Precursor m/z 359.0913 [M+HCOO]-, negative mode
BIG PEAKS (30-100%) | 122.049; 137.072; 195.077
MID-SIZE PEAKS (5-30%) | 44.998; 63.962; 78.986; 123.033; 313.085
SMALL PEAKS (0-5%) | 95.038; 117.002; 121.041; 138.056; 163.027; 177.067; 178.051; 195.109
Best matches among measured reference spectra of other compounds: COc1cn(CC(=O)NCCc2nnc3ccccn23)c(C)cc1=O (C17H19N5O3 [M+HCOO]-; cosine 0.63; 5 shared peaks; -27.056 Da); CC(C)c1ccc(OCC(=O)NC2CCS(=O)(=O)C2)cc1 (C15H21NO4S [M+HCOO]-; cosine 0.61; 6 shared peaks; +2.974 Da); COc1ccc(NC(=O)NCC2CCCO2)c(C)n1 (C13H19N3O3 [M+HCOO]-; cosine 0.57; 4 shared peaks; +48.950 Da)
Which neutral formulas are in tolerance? C16H15ClN4O (-1.1 ppm), C13H18N2O5S (-1.7 ppm), C12H21F2O3PS (+4.4 ppm); 31 CHNOPSFCl formulas within 5 ppm
Deduce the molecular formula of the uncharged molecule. C13H18N2O5S
What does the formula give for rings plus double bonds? 6
Putative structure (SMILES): COc1cn(CC(=O)NC2CCS(=O)(=O)C2)c(C)cc1=O
MS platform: Orbitrap ID-X, MSn scans merged into one pseudo-MS2
Collision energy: stepped or merged NCE 15/20/40/60
